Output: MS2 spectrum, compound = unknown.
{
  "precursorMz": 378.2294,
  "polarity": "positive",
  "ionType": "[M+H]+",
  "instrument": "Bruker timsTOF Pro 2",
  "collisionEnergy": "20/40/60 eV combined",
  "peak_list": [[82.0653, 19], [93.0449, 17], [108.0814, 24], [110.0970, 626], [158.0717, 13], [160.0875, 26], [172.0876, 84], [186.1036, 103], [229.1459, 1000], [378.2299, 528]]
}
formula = C22H27N5O
name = N-(3,5-dimethylphenyl)-2-(4-{[1,2,4]triazolo[4,3-a]pyridin-3-yl}piperidin-1-yl)propanamide
smiles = Cc1cc(C)cc(NC(=O)C(C)N2CCC(c3nnc4ccccn34)CC2)c1
